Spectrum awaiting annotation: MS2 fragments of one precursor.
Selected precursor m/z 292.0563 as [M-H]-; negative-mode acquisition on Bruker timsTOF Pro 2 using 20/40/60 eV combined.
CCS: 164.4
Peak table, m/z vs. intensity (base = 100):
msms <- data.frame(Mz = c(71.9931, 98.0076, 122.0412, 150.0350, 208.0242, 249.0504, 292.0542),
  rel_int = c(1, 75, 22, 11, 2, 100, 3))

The [M-H]- assignment implies a neutral mass of 292.0563 + 1.0073 = 293.0636 Da.
Against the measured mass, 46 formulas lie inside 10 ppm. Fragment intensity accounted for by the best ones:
C13H12FN3O2S +0.5 ppm, 100%
C14H16NO2PS -1.2 ppm, 100%
C10H13F2N3O3S -3.4 ppm, 100%
C16H11N3OS +4.4 ppm, 100%
C8H15N5O3S2 +6.6 ppm, 100%
Equally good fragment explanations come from C13H12FN3O2S and C16H11N3OS. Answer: C13H12FN3O2S, with +0.5 ppm error and RDBE 9.
Fragment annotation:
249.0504 C12H10FN2OS-, loss of isocyanic acid (CHNO)
122.0412 C7H5FN-, loss of C6H6N2O2S
Our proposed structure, c1cc(F)ccc1C(NC(=O)c1csnc1C)C(N)=O, matches the formula C13H12FN3O2S.
